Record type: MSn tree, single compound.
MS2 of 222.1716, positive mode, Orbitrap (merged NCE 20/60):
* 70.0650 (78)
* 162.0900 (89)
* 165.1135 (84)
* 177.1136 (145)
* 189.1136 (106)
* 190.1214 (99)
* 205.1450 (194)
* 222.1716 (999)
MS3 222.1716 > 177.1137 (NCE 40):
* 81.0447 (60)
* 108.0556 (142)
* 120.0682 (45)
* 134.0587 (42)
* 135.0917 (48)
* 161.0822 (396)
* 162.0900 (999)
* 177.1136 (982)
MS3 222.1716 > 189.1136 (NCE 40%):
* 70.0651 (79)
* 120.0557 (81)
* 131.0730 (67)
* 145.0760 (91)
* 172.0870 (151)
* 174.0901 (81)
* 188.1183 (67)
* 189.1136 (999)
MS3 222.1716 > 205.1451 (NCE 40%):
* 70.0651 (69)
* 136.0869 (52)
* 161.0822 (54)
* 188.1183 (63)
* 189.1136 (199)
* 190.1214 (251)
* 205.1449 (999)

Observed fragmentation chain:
C11H20N5+ -(C2H7N)-> C9H13N4+
C11H20N5+ -(CH7N)-> C10H13N4+
C11H20N5+ -(H3N)-> C11H17N4+
adduct: [M+H]+
formula: C11H19N5
smiles: CC(C)c1cc(N2CCC(N)C2)nc(N)n1
